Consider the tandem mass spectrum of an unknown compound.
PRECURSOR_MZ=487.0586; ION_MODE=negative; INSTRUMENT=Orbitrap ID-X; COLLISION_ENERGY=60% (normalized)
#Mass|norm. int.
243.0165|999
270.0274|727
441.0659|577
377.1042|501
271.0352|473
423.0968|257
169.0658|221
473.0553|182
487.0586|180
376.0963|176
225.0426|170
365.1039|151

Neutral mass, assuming [M-H]-: 487.0586 + 1.0073 = 488.0659 Da.
5 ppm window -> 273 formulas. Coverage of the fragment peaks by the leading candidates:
C17H15ClF2N6O7 0.0 ppm, 62%
C13H20Cl2F2N10S2 0.0 ppm, 73%
C16H15F3N8O3S2 -0.4 ppm, 77%
C21H18ClFN6OS2 +0.6 ppm, 73%
C25H16N2O7S -4.0 ppm, 95%
Taking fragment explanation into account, C25H16N2O7S ranks highest (-4.0 ppm; RDBE 19).
Fragments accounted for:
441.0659 C25H15NO5S-, loss of a nitro radical (NO2)
271.0352 C13H7N2O5-, loss of C12H8O2S
270.0274 C13H6N2O5-, loss of C12H9O2S
169.0658 C12H9O-, loss of C13H6N2O6S
Fragment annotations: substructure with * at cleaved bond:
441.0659 *c1ccc2oc3cc(NS(=O)(=O)c4ccc(-c5ccccc5)cc4)cc(O)c3c(=O)c2c1
271.0352 *Nc1cc(O)c2c(=O)c3cc([N+](=O)[O-])ccc3oc2c1
270.0274 *Nc1cc(O)c2c(=O)c3cc([N+](=O)[O-])ccc3oc2c1
The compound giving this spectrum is PGAM1-IN-2, C25H16N2O7S, SMILES O=c1c2cc([N+](=O)[O-])ccc2oc2cc(NS(=O)(=O)c3ccc(-c4ccccc4)cc3)cc(O)c12.
